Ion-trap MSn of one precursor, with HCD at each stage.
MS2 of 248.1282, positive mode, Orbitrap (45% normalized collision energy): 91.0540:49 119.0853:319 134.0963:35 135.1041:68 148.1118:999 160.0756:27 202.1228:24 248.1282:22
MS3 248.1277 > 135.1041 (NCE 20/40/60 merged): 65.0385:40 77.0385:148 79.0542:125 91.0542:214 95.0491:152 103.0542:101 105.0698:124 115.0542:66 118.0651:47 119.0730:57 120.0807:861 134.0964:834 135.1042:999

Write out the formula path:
C14H18NO3+ -(C5H5O3)-> C9H13N+
Which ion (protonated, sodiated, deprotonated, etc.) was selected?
[M+H]+
What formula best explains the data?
C14H17NO3
SMILES:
Cc1cc(C)c(N2CC(C(=O)O)CC2=O)c(C)c1
